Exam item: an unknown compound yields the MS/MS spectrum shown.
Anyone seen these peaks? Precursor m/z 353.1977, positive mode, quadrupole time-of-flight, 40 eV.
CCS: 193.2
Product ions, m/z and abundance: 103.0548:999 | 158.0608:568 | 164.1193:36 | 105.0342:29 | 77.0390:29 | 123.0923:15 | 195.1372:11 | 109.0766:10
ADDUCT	[M+H]+
FORMULA	C20H24N4O2
SMILES	Cc1nn(Cc2ncc(-c3ccccc3)o2)c(C)c1C1COCCN1C
